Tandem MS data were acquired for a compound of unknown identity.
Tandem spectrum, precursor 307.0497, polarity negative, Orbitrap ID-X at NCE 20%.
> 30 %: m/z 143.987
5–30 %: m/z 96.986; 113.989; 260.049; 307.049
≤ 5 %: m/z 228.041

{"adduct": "[M-H]-", "formula": "C12H12N4O4S", "smiles": "COc1ccc(CNC(=O)Nc2ncc([N+](=O)[O-])s2)cc1", "name": "AR-A014418"}
